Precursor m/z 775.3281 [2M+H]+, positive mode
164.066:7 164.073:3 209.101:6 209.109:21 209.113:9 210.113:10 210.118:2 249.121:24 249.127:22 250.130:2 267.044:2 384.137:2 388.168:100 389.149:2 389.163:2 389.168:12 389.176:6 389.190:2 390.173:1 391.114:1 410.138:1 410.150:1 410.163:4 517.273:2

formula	C20H22FN3O4
precursor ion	C40H45F2N6O8+
smiles	c1cc(F)ccc1NC(=O)CN(CC)CC(=O)Nc1ccc2c(c1)OCCO2
name	2-({[(2,3-dihydro-1,4-benzodioxin-6-yl)carbamoyl]methyl}(ethyl)amino)-N-(4-fluorophenyl)acetamide
instrument	Bruker timsTOF Pro 2
collision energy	stepped 20/40/60 eV
